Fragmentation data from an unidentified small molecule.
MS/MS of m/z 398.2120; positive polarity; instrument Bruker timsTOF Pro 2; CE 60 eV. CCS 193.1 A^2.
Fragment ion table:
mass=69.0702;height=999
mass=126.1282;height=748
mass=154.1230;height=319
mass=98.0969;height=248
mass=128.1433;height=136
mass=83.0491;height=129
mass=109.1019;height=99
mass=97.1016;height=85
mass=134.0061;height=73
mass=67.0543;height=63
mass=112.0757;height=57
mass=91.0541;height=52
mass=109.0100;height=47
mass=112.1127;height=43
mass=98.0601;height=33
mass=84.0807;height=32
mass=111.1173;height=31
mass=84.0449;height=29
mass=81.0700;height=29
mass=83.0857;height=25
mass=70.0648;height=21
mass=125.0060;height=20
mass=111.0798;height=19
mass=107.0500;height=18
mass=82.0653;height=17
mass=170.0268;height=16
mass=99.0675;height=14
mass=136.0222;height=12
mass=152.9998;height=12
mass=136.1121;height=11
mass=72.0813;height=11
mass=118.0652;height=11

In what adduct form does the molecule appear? [M+H]+. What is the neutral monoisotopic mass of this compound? 397.2035. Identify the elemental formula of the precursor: C19H32N3O4S+. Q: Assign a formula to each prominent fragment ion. 154.1230 C9H16NO+; 128.1433 C8H18N+; 126.1282 C8H16N+; 109.1019 C8H13+; 98.0969 C6H12N+; 97.1016 C7H13+; 83.0491 C5H7O+; 69.0702 C5H9+. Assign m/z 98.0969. C6H12N+. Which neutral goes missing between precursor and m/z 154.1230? C10H16N2O3S. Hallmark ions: 91.0541 = benzyl/tropylium. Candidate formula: C19H31N3O4S. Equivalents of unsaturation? 6. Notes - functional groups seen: alcohol, sulfonamide, urea, benzene ring, piperidine. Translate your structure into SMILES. CCC1CCC(C)N(C(=O)NCc2ccccc2S(=O)(=O)N(C)CCO)C1.
